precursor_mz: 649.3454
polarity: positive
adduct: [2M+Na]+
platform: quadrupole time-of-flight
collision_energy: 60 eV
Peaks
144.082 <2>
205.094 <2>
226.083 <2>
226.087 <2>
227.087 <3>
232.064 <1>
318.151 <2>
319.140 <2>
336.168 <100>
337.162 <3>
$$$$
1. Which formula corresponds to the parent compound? C18H23N3O2
2. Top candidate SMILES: Cn1cc(CCC(=O)N2CCCCC2C(N)=O)c2ccccc21
3. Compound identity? 1-[3-(1-methyl-1H-indol-3-yl)propanoyl]piperidine-2-carboxamide
